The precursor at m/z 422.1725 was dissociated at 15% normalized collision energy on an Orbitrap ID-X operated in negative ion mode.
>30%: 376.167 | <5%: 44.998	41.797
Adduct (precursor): [M+HCOO]-. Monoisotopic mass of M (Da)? 377.1739. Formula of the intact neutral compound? C22H23N3O3. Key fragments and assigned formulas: 376.167 C22H22N3O3-. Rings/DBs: 13. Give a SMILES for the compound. C(CCc1ccc2c(c1)CC(=O)N2)C(=O)Nc1ccccc1N1CCCC1=O.
